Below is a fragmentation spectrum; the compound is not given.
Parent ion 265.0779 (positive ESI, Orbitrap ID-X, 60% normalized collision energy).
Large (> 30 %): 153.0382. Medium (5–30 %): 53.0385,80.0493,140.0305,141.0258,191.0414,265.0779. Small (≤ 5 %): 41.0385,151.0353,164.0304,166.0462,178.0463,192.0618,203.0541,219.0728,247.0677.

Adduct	[M+H]+
Formula	C13H10F2N2O2
Smiles	O=C(O)c1nn(-c2ccc(F)c(F)c2)c2c1CCC2
